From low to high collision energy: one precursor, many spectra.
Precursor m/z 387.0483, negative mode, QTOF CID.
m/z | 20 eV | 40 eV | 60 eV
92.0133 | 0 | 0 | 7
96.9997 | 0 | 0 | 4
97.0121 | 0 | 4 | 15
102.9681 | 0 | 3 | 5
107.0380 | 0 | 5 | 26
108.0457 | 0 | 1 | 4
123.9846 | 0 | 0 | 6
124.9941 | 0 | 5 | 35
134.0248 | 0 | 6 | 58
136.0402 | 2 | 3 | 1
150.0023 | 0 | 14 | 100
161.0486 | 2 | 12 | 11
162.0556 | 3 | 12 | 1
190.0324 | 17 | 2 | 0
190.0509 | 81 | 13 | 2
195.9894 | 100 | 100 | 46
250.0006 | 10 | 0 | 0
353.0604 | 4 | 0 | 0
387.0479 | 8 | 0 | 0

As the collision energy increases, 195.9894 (C8H6NOS2-) gives way to 150.0023 (C7H4NOS-) as the dominant ion.
adduct	[M-H]-
fragments	195.9894 C8H6NOS2-; 190.0509 C10H8NO3-; 190.0324 C10H8NOS-; 162.0556 C9H8NO2-; 150.0023 C7H4NOS-; 134.0248 C7H4NO2-; 107.0380 C6H5NO-
formula	C18H16N2O4S2
smiles	O=C(CCSCc1csc(-c2ccco2)n1)Nc1ccc2c(c1)OCO2
